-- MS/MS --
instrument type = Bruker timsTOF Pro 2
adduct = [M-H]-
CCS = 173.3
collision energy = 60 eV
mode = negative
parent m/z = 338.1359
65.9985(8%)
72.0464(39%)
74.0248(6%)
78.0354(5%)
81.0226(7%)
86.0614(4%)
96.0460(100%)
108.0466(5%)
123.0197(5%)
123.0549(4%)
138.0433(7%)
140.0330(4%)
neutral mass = 339.1430
candidate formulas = C15H21N3O6 (+0.4 ppm), C9H22FN9S2 (+2.4 ppm), C15H24ClF2NO3 (+5.6 ppm), C10H23Cl2N9 (-6.4 ppm); 49 CHNOPSFCl formulas within 10 ppm
formula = C15H21N3O6
precursor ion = C15H20N3O6-
fragments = 138.0433 C6H6N2O2-; 108.0466 C6H6NO-; 96.0460 C5H6NO-; 81.0226 C4H3NO-; 78.0354 C5H4N-; 74.0248 C2H4NO2-; 72.0464 C3H6NO-; 65.9985 C3NO-
smiles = CC(=O)N(CC(=O)O)CC1CN(C(=O)c2c(C)noc2C)CCO1
name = 2-(N-{[4-(3,5-dimethyl-1,2-oxazole-4-carbonyl)morpholin-2-yl]methyl}acetamido)acetic acid
